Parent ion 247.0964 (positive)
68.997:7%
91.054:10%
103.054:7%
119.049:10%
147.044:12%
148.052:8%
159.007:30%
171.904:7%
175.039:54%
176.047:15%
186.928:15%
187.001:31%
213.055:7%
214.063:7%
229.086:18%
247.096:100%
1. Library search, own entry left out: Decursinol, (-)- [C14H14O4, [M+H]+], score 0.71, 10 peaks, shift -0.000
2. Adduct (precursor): [M+H]+
3. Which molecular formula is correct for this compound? C14H14O4
4. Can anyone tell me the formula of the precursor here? C14H15O4+
5. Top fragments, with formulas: 229.086 C14H13O3+; 176.047 C10H8O3+; 175.039 C10H7O3+
6. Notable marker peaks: 91.054 = benzyl/tropylium
7. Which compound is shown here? Marmesin
8. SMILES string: CC(C)(O)C1Cc2cc3ccc(=O)oc3cc2O1
9. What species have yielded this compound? Angelica gigas, Angelica decursiva, Angelica dahurica, among others
10. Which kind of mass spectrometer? Orbitrap ID-X
11. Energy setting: stepped or merged NCE 20/45/60
